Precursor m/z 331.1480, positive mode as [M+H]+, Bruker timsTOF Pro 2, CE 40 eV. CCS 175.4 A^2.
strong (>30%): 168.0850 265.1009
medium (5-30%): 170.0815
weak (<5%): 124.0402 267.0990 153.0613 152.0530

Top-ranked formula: C18H22N2O2S. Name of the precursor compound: (1R,2R,6S,7S)-4-[1-(4-tert-butyl-1,3-thiazol-2-yl)ethyl]-4-azatricyclo[5.2.1.0,2,6]dec-8-ene-3,5-dione. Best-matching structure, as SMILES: CC(c1nc(C(C)(C)C)cs1)N1C(=O)C2C3C=CC(C3)C2C1=O.
